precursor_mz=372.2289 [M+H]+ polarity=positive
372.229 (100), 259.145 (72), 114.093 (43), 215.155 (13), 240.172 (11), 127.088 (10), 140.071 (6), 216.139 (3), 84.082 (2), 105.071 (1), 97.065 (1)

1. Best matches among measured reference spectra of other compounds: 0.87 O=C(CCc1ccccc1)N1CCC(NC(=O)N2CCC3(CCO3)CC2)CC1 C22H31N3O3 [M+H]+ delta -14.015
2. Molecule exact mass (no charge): 371.2209
3. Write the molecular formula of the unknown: C21H29N3O3
4. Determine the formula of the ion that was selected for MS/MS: C21H30N3O3+
5. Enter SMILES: O=C(CCc1ccccc1)N1CCC(NC(=O)N2CCC3(COC3)C2)CC1
6. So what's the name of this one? N-[1-(3-phenylpropanoyl)piperidin-4-yl]-2-oxa-6-azaspiro[3.4]octane-6-carboxamide
7. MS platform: Bruker timsTOF Pro 2
8. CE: 20 eV
9. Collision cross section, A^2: 193.3
